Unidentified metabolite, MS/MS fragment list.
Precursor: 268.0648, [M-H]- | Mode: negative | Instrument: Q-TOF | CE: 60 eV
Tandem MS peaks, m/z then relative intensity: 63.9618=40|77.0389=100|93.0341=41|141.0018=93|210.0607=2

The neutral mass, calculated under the [M-H]- assumption, is 268.0648 + 1.0073 = 269.0721 Da.
Taking C12H15NO4S from the 25 candidates at 10 ppm (-0.4 ppm error, RDBE 6).
Candidate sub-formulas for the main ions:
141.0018 C6H5O2S-, loss of C6H9NO2
93.0341 C6H5O-, loss of C6H9NO3S
77.0389 C6H5-, loss of C6H9NO4S
63.9618 O2S-, loss of C12H14NO2
Substructures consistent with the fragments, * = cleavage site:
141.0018 *S(=O)(=O)c1ccccc1
77.0389 *c1ccccc1
Candidate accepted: O=C(O)CN(CC1CC1)S(=O)(=O)c1ccccc1, C12H15NO4S.
